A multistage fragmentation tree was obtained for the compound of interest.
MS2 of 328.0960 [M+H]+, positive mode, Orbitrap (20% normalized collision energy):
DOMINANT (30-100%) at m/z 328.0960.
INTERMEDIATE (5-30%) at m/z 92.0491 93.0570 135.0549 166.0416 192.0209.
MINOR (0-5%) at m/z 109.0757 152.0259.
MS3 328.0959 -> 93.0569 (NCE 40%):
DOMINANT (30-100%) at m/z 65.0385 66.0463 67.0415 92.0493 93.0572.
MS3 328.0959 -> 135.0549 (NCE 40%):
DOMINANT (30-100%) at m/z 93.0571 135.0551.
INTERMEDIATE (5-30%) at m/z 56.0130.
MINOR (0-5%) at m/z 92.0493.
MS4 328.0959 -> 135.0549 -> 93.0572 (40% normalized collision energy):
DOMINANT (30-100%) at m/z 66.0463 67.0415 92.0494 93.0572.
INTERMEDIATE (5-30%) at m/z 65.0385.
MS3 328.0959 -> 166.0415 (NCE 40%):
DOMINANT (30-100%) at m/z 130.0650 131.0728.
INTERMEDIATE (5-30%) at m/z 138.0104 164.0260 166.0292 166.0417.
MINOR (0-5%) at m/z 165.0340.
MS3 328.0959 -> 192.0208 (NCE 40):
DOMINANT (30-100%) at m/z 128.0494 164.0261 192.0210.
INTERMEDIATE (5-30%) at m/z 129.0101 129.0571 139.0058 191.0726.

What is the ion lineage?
C16H15ClN5O+ -(C10H8ClN4O)-> C6H7N+
C16H15ClN5O+ -(C9H8ClN3)-> C7H7N2O+ -(CNO)-> C6H7N+
1. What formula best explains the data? C16H14ClN5O
2. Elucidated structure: Cc1c(C(=O)NCc2cccnc2)nnn1-c1cccc(Cl)c1
